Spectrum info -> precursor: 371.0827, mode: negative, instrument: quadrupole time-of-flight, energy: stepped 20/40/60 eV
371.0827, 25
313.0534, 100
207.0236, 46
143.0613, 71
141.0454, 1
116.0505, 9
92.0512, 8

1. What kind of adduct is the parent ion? [M-H]-
2. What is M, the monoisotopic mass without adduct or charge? 372.0892
3. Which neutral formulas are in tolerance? C17H16N4O4S (+2.0 ppm), C10H20ClF3N2O7 (-3.1 ppm), C13H20F3N2O3PS (+4.1 ppm); 149 CHNOPSFCl formulas within 10 ppm
4. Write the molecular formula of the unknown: C17H16N4O4S
5. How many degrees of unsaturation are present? 12
6. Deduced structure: c1(NS(=O)(=O)c2cnn(-c3ccccc3)c2)ccc(OCC(N)=O)cc1
7. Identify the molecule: 2-[4-(1-phenyl-1H-pyrazole-4-sulfonamido)phenoxy]acetamide
